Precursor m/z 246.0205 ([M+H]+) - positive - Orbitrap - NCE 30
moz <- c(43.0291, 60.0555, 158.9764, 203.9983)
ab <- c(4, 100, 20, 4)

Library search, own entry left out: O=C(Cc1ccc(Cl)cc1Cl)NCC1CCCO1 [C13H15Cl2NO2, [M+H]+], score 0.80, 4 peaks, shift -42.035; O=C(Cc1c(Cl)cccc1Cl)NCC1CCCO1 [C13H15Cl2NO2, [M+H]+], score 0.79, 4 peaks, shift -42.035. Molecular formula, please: C9H9Cl2N3O. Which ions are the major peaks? 158.9764 C7H5Cl2+, 60.0555 CH6N3+, 43.0291 CH3N2+. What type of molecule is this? Benzene and substituted derivatives / Halobenzenes. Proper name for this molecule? guanfacine. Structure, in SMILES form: NC(N)=NC(=O)Cc1c(Cl)cccc1Cl.
